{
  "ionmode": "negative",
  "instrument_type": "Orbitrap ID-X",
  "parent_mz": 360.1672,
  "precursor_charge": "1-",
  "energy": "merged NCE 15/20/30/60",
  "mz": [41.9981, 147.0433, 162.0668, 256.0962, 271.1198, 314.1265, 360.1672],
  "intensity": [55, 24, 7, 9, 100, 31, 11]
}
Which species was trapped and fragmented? [M-H]-
Molecular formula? C17H23N5O4
Which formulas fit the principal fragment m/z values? 271.1198 C14H15N4O2-, 162.0668 C8H8N3O-, 147.0433 C7H5N3O-, 41.9981 CNO-
Diagnostic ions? 41.9981 = cyanate
Detected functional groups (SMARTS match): amide; carbamate; pyridine; piperidine; pyrazole
Structure, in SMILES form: CCOC(=O)NC1CCN(C(=O)c2cc(C)nc3c2c(=O)[nH]n3C)CC1
